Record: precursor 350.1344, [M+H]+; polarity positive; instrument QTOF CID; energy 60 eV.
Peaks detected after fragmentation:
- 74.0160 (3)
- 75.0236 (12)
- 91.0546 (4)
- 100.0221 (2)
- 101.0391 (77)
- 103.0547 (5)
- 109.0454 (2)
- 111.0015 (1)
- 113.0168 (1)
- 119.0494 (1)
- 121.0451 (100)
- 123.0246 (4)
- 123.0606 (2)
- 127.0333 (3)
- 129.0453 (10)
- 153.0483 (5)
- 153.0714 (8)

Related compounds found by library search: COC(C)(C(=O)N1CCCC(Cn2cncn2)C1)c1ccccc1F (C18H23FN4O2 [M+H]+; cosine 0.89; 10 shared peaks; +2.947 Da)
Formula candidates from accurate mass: C10H20FN9S2 (+1.2 ppm), C17H20FN3O2S (+3.1 ppm), C17H23N3OS2 (-3.2 ppm), C11H20ClF4N5O (-6.1 ppm); 75 CHNOPSFCl formulas within 10 ppm
What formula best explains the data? C17H20FN3O2S
Annotated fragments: 153.0714 C9H10FO+; 153.0483 C7H9N2S+; 121.0451 C8H6F+; 103.0547 C8H7+; 101.0391 C8H5+
Which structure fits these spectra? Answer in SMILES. COC(C)(C(=O)N1CCN(c2nccs2)CC1)c1ccccc1F
